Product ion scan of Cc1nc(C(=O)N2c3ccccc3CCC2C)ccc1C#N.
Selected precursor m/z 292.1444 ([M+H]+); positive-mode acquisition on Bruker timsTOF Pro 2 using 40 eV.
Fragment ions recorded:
TALL	117.046 [C7H5N2+]
MEDIUM	90.034 [C6H4N+], 131.063, 132.081 [C9H10N+], 220.088 [C14H10N3+], 222.103 [C14H12N3+], 233.095, 250.098 [C15H12N3O+], 258.103 [C17H12N3+], 259.110 [C17H13N3+], 274.135 [C18H16N3+]
SHORT	135.056 [C7H7N2O+]
